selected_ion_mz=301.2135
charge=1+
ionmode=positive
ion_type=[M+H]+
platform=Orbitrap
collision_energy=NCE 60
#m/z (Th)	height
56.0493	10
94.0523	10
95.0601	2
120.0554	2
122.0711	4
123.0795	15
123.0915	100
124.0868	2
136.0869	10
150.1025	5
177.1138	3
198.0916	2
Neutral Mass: 300.2062
Formula: C16H24N6
Fragments: 136.0869 C7H10N3+; 123.0915 C7H11N2+; 123.0795 C6H9N3+
Groups: tertiary amine, piperazine, pyrazole, pyrimidine
Smiles: Cc1nccc(N2CCN(Cc3c(C)nn(C)c3C)CC2)n1
